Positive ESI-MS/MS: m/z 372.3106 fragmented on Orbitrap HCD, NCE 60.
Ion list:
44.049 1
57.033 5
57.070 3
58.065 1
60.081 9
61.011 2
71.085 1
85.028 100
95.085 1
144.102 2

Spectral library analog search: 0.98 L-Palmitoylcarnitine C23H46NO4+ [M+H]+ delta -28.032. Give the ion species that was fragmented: [M]+. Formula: C21H42NO4+. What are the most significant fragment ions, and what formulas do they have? 85.028 C4H5O2+; 60.081 C3H10N+; 57.070 C4H9+; 57.033 C3H5O+. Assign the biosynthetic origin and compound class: Fatty acids / Fatty esters. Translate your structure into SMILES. CCCCCCCCCCCCCC(=O)OC(CC(=O)O)C[N+](C)(C)C. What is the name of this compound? Tetradecanoylcarnitine. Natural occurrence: Homo sapiens.
